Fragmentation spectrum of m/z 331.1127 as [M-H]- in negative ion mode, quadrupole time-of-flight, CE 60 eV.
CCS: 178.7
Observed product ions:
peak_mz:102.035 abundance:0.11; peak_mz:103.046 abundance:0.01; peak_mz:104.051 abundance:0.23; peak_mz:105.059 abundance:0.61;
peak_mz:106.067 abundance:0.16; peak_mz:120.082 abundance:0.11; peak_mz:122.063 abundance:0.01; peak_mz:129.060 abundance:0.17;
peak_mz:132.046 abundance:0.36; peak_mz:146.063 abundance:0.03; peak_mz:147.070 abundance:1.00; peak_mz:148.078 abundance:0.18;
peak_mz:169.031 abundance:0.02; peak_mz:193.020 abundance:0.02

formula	C17H20N2O3S
groups	amide; aniline nitrogen; sulfonamide; benzene ring
smiles	CC(=O)Nc1cc(S(=O)(=O)Nc2ccc(C)cc2C)ccc1C
name	N-{5-[(2,4-dimethylphenyl)sulfamoyl]-2-methylphenyl}acetamide
